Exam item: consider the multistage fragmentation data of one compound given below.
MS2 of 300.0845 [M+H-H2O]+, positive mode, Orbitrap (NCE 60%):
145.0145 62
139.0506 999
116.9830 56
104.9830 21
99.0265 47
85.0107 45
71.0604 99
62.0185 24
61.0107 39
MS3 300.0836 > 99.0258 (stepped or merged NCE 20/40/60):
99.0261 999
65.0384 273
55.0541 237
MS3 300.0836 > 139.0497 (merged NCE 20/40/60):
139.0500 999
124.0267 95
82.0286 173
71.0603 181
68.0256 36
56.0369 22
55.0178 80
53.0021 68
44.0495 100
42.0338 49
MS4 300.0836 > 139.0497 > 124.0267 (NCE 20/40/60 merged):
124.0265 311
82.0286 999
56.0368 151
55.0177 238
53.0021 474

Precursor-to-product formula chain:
C12H18N3O2S2+ -(C7H11N3O2S)-> C5H7S+
C12H18N3O2S2+ -(C6H11NS2)-> C6H7N2O2+ -(CH3)-> C5H4N2O2+
formula: C12H19N3O3S2
smiles: COc1nn(C)cc1C(=O)NCC1(O)CSCCSC1
